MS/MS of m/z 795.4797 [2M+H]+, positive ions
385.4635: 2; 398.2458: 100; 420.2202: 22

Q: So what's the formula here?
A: C23H31N3O3
Q: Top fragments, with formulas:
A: 398.2458 C23H32N3O3+
Q: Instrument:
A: Bruker timsTOF Pro 2
Q: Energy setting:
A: 20 eV
Q: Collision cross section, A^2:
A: 281.7
